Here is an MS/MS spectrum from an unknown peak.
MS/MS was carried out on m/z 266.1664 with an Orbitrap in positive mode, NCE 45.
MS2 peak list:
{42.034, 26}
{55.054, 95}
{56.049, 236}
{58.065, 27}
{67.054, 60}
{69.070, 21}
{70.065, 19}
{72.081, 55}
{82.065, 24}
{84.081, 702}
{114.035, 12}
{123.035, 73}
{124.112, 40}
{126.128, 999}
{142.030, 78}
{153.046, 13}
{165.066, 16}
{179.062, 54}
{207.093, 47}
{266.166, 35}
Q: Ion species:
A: [M+H]+
Q: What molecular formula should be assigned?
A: C14H20FN3O
Q: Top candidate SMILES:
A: CC(C)N1CCC(NC(=O)c2ccc(F)cn2)CC1
